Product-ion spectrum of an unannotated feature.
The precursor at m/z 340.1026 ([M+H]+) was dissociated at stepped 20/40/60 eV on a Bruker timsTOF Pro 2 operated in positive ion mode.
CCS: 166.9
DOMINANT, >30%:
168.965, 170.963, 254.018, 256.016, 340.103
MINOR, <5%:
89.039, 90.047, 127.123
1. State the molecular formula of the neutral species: C15H22BrN3O
2. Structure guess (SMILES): c1ccc(Br)c(CC(=O)NCCCN2CCNCC2)c1
